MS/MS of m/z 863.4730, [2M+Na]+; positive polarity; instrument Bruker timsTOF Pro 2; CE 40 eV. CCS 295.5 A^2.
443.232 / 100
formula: C26H32N2O3
